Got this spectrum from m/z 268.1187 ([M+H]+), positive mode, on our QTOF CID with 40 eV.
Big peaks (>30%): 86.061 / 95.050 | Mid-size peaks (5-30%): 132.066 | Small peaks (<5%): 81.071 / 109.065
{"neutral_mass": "267.1107", "candidate_formulas": "C10H18FNO6 (-1.5 ppm), C9H13F4N5 (+2.7 ppm), C13H17NO5 (+2.8 ppm); 15 CHNOPSFCl formulas within 10 ppm", "formula": "C13H17NO5", "fragments": "132.066 C5H10NO3+, 95.050 C6H7O+, 86.061 C4H8NO+", "groups": "carboxylic acid; amide; morpholine; furan", "smiles": "Cc1ccc(CCC(=O)N2CCOC(C(=O)O)C2)o1"}
